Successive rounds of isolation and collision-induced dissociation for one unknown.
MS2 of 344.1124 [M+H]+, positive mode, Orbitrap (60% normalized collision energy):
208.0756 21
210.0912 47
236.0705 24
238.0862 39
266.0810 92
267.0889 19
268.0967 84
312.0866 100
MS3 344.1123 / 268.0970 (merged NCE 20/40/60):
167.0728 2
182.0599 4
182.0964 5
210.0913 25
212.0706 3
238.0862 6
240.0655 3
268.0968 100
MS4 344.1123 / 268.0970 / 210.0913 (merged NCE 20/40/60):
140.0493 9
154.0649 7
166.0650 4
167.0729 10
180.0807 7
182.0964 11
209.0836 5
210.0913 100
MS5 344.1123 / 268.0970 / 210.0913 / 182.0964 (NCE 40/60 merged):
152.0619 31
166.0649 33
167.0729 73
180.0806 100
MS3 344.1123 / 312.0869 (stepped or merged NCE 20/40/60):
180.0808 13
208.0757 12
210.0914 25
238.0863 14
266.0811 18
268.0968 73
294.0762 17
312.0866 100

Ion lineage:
C18H18NO6+, minus C2H4O3 gives C16H14NO3+, minus C2H2O2 gives C14H12NO+, minus CO gives C13H12N+
C18H18NO6+, minus CH4O gives C17H14NO5+
Question: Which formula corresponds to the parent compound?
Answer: C18H17NO6
Question: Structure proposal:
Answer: COC(=O)c1cc(-c2cc3c(cc2C(=O)O)OCO3)n2c1CCCC2
